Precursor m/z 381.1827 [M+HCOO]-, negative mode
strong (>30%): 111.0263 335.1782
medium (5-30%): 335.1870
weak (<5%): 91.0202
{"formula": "C18H25FN2O3", "precursor_ion": "C19H26FN2O5-", "fragments": "335.1782 C18H24FN2O3-, 111.0263 C6H4FO-", "smiles": "O=C(NC1CC1)C(O)C1CCN(CCOc2ccc(F)cc2)CC1", "instrument": "Bruker timsTOF Pro 2", "collision_energy": "20/40/60 eV combined", "ccs": "198.1"}
